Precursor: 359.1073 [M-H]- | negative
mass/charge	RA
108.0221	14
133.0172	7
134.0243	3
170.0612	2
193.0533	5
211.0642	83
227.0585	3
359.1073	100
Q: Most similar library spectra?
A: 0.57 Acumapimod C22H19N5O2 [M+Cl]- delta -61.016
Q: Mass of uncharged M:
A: 360.1144
Q: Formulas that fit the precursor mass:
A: C18H20N2O4S (+0.6 ppm), C13H21ClN6O2S (+2.9 ppm), C9H19F3N8S2 (+5.4 ppm), C14H16N8O2S (+8.0 ppm); 105 CHNOPSFCl formulas within 10 ppm
Q: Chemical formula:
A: C18H20N2O4S
Q: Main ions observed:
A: 211.0642 C13H9NO2-; 134.0243 C7H4NO2-; 133.0172 C7H3NO2-
Q: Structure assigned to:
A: N-[2-hydroxy-5-(piperidine-1-sulfonyl)phenyl]benzamide
Q: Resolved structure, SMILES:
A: O=C(Nc1cc(S(=O)(=O)N2CCCCC2)ccc1O)c1ccccc1
Q: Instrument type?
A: Bruker timsTOF Pro 2
Q: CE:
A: stepped 20/40/60 eV
Q: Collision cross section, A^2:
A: 189.4
